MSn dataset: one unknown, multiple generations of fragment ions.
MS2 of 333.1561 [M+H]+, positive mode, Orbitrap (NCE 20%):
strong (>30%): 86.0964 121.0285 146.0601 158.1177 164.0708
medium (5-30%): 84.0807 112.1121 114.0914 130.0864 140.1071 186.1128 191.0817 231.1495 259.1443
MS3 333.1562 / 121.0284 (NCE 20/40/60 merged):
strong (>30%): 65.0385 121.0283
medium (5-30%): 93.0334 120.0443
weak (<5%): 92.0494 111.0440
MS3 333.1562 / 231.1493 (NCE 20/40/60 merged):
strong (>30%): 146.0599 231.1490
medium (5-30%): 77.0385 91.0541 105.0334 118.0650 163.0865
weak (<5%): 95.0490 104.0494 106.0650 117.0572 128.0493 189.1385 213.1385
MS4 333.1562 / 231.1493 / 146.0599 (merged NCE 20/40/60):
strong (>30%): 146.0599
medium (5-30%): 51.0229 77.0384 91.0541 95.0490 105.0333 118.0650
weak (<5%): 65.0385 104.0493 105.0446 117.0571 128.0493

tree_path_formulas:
C16H21N4O4+, minus C9H16N4O2 gives C7H5O2+
FORMULA	C16H20N4O4
SMILES	n1nc2ccccc2c(=O)n1C(C)C(=O)NC(C(=O)O)C(C)CC
NAME	EiM07-17605
